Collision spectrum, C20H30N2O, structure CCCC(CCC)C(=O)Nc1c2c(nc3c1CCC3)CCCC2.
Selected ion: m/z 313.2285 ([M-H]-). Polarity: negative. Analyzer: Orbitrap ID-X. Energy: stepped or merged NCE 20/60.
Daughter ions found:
187.123 : 0.18
313.227 : 1.00
